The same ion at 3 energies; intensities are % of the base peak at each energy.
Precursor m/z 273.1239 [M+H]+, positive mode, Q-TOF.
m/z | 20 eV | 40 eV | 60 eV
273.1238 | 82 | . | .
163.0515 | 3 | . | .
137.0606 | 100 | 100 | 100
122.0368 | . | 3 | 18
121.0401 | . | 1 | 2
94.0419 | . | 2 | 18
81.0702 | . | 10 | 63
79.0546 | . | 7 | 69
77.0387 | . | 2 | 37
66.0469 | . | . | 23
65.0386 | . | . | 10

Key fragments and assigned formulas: 137.0606 C8H9O2+; 122.0368 C7H6O2+; 94.0419 C6H6O+; 81.0702 C6H9+; 79.0546 C6H7+; 77.0387 C6H5+; 66.0469 C5H6+; 65.0386 C5H5+. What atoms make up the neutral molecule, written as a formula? C15H16N2O3. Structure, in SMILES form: CCc1oc(C(=O)N2CCOc3ncccc32)cc1C.
